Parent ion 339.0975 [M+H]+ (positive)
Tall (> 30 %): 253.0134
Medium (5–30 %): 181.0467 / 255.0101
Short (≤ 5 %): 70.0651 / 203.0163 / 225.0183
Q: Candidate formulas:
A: C18H14N2O5 (-0.1 ppm), C16H16F2N2O2S (+0.5 ppm), C13H23ClN2O2S2 (+3.8 ppm), C8H16Cl2N10O (+4.9 ppm); 97 CHNOPSFCl formulas within 10 ppm
Q: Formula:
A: C16H16F2N2O2S
Q: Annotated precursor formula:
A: C16H17F2N2O2S+
Q: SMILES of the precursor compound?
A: O=C(NC1CCNC1)c1ccc(-c2ccc(OC(F)F)cc2)s1
Q: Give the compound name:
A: 5-[4-(difluoromethoxy)phenyl]-N-(pyrrolidin-3-yl)thiophene-2-carboxamide
Q: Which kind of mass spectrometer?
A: Bruker timsTOF Pro 2
Q: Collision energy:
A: 40 eV
Q: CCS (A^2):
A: 186.5
